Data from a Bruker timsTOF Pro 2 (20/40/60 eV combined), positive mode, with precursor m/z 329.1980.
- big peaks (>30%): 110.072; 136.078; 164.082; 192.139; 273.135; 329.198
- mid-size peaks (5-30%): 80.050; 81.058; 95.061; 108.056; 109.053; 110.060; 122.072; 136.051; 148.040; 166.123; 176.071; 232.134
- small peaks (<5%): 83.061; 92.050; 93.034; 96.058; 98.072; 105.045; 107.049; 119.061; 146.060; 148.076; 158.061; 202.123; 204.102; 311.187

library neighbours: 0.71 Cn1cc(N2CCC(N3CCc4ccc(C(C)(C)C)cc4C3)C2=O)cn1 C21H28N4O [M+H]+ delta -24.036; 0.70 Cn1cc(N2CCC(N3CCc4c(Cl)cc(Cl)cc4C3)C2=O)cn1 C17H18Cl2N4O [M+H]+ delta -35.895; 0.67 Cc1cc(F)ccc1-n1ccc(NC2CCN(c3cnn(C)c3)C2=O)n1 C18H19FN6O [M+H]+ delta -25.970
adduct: [M+H]+
neutral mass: 328.1899
formula: C18H24N4O2
smiles: C1CC(Nc2cccc(OCC(C)C)c2)C(=O)N1c1cnn(C)c1
